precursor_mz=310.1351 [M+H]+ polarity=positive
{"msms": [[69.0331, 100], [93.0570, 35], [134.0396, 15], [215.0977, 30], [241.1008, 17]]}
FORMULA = C18H16FN3O
SMILES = n1c(-c2ccc(F)cc2)c(NC(=O)C2CC2)n2ccc(C)cc12
NAME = N-[2-(4-fluorophenyl)-7-methylimidazo[1,2-a]pyridin-3-yl]cyclopropanecarboxamide
INSTRUMENT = Orbitrap ID-X
COLLISION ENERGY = 60% (normalized)
